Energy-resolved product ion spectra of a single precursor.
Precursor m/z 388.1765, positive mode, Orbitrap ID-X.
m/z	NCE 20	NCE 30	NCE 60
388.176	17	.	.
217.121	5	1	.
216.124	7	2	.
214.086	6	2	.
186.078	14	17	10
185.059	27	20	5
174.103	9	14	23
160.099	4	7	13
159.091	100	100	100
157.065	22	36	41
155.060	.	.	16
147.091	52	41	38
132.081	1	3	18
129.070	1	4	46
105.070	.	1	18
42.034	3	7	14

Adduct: [M+H]+
Formula: C22H21N5O2
Smiles: Cc1ccc(-n2nnnc2CNC(=O)COc2ccc3ccccc3c2)cc1C
